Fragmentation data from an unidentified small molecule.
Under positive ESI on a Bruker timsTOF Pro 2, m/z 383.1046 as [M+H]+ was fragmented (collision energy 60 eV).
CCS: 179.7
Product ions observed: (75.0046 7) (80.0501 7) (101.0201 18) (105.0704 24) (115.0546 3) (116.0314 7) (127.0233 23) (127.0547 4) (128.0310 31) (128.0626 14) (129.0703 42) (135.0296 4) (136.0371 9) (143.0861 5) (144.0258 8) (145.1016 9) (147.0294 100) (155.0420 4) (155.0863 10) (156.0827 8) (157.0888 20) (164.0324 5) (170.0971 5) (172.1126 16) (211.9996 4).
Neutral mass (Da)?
382.0963
Give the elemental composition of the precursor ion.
C18H18F3N2O2S+
Can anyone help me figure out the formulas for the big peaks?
172.1126 C12H14N+, 157.0888 C11H11N+, 129.0703 C10H9+, 128.0626 C10H8+, 128.0310 C6H4F2N+
Formula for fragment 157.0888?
C11H11N+
Which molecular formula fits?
C18H17F3N2O2S
Unsaturation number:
10
What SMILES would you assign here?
Cc1cccc(C2=CCN(S(=O)(=O)c3ccc(C(F)(F)F)nc3)CC2)c1
